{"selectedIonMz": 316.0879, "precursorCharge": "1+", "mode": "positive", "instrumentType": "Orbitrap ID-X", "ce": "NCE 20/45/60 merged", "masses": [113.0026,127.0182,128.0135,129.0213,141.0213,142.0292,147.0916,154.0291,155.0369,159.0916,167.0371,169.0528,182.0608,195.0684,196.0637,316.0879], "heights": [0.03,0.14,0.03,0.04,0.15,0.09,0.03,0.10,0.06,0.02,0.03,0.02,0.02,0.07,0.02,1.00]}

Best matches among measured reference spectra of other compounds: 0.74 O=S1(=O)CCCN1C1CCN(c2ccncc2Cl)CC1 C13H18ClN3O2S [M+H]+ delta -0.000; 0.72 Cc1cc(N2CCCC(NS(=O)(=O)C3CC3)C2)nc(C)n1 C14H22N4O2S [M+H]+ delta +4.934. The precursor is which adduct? [M+H]+. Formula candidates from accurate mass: C13H18ClN3O2S (-0.6 ppm), C9H8F3N9O (+0.7 ppm), C8H15F2N5O4S (-2.1 ppm), C9H16F2N3O5P (+3.4 ppm); 29 CHNOPSFCl formulas within 5 ppm. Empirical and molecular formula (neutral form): C13H18ClN3O2S. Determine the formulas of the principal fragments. 195.0684 C10H12ClN2+, 155.0369 C7H8ClN2+, 141.0213 C6H6ClN2+. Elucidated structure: O=S(=O)(NC1CCCN(c2ccncc2Cl)C1)C1CC1.
